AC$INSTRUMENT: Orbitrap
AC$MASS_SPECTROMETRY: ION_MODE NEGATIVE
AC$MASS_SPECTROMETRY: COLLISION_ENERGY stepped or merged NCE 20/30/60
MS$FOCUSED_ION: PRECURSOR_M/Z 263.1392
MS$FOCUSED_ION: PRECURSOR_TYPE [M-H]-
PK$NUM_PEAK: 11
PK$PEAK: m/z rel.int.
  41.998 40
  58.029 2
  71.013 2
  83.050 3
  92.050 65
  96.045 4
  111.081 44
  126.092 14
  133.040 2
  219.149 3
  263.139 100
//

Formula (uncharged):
C14H20N2O3
What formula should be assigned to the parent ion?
C14H19N2O3-
Which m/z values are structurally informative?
41.998 = cyanate
From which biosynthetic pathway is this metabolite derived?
Amino acids and Peptides > Small peptides > Dipeptides
Elucidated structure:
O=C(CCCCCCC(=O)Nc1ccccc1)NO
Annotated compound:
Vorinostat
Which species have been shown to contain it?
Humicola fuscoatra
